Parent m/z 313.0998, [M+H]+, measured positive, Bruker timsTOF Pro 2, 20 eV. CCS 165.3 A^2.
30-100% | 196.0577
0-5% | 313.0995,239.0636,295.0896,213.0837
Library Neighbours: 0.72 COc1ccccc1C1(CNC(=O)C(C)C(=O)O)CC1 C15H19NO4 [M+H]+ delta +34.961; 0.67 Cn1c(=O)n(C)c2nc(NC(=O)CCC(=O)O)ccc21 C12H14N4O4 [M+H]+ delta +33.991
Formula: C14H14F2N2O4
Precursor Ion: C14H15F2N2O4+
Fragments: 196.0577 C10H8F2NO+
Rdbe: 8
Smiles: Fc1cccc(F)c1N1CC(NC(=O)C(C)C(=O)O)CC1=O
